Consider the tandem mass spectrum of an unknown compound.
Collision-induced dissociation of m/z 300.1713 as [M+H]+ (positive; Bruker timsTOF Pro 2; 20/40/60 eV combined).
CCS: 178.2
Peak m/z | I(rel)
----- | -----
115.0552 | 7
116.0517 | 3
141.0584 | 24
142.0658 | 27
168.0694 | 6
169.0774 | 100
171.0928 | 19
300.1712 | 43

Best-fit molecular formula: C17H21N3O2. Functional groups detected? alcohol, tertiary amine, pyridine, piperidine. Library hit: 1-({[2,2'-bipyridin]-5-yl}methyl)-3-(hydroxymethyl)piperidin-4-ol. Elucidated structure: OCC1CN(Cc2ccc(-c3ccccn3)nc2)CCC1O.
